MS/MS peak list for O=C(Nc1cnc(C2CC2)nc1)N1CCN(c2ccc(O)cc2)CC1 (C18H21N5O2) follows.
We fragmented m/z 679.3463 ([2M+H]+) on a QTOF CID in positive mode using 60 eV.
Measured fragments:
| peak_mz | int [%] | ion |
| :-: | :-: | :-: |
| 162.0671 | 100 | C8H8N3O+ |
| 179.1188 | 61 | C10H15N2O+ |
| 136.0747 | 5 | C8H10NO+ |
| 134.0368 | 3 | C6H4N3O+ |
CCS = 279.1
